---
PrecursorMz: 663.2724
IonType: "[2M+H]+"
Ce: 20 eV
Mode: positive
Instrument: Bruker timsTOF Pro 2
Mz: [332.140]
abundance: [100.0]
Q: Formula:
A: C20H17N3O2
Q: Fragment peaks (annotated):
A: 332.140 C20H18N3O2+
